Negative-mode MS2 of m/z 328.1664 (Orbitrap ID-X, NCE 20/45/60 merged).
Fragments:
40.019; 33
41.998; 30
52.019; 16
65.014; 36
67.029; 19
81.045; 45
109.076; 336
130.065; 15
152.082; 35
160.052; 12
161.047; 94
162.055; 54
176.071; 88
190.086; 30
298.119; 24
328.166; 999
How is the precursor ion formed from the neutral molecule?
[M-H]-
How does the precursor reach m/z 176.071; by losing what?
C8H12N2O
Notable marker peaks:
41.998 = cyanate
Neutral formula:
C18H23N3O3
Identify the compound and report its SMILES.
COc1cc2c(cc1OC)C(NC(=O)c1cc(C(C)C)[nH]n1)CC2
